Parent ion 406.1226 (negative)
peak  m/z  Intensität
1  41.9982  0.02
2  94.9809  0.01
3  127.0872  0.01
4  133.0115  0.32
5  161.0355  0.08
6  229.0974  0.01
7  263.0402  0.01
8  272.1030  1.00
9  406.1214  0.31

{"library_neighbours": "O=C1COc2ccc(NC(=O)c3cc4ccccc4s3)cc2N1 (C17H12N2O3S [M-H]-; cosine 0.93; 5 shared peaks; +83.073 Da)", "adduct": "[M-H]-", "candidate_formulas": "C22H21N3O3S (-1.2 ppm), C16H24Cl2FN5O2 (+1.9 ppm), C13H30ClN3O5S2 (-4.1 ppm), C12H22N7O7P (-4.8 ppm); 78 CHNOPSFCl formulas within 5 ppm", "formula": "C22H21N3O3S", "rdbe": "14", "smiles": "O=C(Nc1ccccc1C(=O)NC1CCCCNC1=O)c1cc2ccccc2s1", "name": "ANA-12", "instrument": "Orbitrap ID-X", "collision_energy": "NCE 30%"}
